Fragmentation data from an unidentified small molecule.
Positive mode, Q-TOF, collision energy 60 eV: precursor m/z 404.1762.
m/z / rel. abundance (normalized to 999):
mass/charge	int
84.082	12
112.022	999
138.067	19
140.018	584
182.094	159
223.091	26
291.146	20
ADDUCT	[M+H]+
FORMULA	C19H25N5O3S
SMILES	CCc1ncc(C(=O)N2CCCC(n3ncc(N4CCOCC4)cc3=O)C2)s1
